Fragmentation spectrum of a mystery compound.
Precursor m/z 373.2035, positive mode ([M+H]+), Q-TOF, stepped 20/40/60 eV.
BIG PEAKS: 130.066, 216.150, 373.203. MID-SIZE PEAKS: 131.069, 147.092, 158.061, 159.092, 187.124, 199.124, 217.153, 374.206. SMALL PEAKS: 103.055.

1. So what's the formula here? C23H24N4O
2. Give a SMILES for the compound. Cc1ccc2[nH]c(C3CCCN(C(=O)Cc4c[nH]c5ccccc45)C3)nc2c1
